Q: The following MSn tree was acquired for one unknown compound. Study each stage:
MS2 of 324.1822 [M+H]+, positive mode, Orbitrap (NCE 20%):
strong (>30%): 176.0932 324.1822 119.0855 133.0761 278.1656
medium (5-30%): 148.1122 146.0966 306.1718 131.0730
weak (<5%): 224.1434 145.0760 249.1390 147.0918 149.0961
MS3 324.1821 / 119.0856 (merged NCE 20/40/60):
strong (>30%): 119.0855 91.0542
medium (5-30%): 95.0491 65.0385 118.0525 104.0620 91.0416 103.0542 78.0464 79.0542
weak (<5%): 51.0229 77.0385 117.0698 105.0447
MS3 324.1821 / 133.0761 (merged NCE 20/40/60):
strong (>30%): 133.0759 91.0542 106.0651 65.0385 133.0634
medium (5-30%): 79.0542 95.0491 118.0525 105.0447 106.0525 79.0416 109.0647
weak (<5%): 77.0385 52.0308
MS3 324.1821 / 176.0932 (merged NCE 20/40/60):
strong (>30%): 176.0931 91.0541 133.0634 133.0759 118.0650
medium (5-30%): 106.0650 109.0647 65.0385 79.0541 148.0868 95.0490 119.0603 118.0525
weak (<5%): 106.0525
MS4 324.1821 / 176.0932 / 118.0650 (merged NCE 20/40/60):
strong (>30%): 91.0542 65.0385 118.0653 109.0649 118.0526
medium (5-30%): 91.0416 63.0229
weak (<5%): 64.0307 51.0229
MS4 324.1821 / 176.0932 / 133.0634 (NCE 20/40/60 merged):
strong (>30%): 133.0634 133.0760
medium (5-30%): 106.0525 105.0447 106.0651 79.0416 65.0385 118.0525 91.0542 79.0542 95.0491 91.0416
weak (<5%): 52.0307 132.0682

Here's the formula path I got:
C18H22N5O+, minus C9H11N5O gives C9H11+
C18H22N5O+, minus C10H12O gives C8H10N5+, minus H2N4 gives C8H8N+
C18H22N5O+, minus C10H12O gives C8H10N5+, minus CH3N2 gives C7H7N3+
1. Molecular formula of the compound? C18H21N5O
2. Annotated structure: Cc1ccc(-n2nnnc2NCC(O)c2cc(C)cc(C)c2)cc1
